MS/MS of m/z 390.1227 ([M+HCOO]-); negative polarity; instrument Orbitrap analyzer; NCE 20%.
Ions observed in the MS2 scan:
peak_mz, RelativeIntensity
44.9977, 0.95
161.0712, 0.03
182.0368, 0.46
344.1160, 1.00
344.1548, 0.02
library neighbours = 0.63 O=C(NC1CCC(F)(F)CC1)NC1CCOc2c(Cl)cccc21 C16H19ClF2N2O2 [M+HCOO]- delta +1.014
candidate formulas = C18H20ClN3O2 (+0.3 ppm), C16H16FN5O3 (+2.3 ppm), C14H21FN3O4P (-2.5 ppm); 29 CHNOPSFCl formulas within 5 ppm
formula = C18H20ClN3O2
smiles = C(Cc1cccc(Cl)c1)C(=O)NC1CCc2nn(C)c(=O)cc2C1
